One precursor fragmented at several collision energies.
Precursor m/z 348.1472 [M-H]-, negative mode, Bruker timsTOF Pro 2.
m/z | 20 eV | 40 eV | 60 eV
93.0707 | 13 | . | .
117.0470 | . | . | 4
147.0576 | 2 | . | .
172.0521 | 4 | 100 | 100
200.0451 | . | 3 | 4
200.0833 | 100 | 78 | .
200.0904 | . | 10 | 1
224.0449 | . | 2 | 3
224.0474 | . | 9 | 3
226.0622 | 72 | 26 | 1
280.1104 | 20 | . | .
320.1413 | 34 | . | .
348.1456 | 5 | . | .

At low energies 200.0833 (C11H10N3O-) dominates the spectrum; 172.0521 (C9H6N3O-) does so at high energies.
1. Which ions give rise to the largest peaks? 320.1413 C19H18N3O2-; 280.1104 C16H14N3O2-; 226.0622 C12H8N3O2-; 200.0833 C11H10N3O-; 172.0521 C9H6N3O-; 93.0707 C7H9-
2. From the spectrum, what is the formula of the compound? C19H19N5O2
3. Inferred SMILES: C#CCCC1(CCC(=O)Nc2ccc3nc4n(c(=O)c3c2)CCC4)N=N1
4. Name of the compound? 3-[3-(but-3-yn-1-yl)-3H-diazirin-3-yl]-N-{9-oxo-1H,2H,3H,9H-pyrrolo[2,1-b]quinazolin-7-yl}propanamide
